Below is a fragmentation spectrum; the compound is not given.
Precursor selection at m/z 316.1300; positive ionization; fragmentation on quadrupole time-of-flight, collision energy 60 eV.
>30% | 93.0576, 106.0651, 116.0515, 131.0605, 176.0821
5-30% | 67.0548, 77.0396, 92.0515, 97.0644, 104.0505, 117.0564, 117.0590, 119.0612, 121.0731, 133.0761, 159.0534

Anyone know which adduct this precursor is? [M+H]+. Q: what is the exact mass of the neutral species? 315.1219. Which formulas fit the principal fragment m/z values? 176.0821 C9H10N3O+; 133.0761 C8H9N2+; 131.0605 C8H7N2+; 106.0651 C7H8N+; 93.0576 C6H7N+. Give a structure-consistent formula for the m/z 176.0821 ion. C9H10N3O+. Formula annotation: C16H17N3O4. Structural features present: carboxylic acid, amide, benzene ring, imidazole. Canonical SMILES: CC1(C)CC1(C(=O)O)C(=O)Nc1cccc(-n2cc[nH]c2=O)c1.
